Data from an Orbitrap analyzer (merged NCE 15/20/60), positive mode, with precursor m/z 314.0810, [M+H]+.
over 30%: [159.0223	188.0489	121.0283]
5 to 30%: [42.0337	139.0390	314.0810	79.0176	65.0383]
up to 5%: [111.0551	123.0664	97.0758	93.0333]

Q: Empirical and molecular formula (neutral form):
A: C12H15N3O5S
Q: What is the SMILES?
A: Cc1n[nH]c(C)c1S(=O)(=O)NCc1cc(C(=O)O)c(C)o1
